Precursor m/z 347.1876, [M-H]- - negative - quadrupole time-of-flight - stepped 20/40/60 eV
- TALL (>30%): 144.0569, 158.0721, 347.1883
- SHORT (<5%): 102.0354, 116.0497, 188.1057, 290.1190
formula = C21H24N4O
smiles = CC(C)(C)C(NC(=O)Cn1cnc(-c2ccccc2)n1)c1ccccc1
